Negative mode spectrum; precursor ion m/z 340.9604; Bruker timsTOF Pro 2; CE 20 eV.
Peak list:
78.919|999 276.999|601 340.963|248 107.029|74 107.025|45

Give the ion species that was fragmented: [M-H]-. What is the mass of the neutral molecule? 341.9674. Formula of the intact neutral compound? C12H11BrN2O3S. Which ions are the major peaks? 107.025 C5H3N2O-, 78.919 Br-. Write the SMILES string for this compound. COc1ccnc(NS(=O)(=O)c2ccccc2Br)c1. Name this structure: 2-bromo-N-(4-methoxypyridin-2-yl)benzene-1-sulfonamide.
